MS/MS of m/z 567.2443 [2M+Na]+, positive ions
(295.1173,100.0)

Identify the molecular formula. C14H16N4O2. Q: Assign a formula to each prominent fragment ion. 295.1173 C14H16N4NaO2+. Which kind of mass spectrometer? Bruker timsTOF Pro 2. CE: 40 eV. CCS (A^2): 245.2.
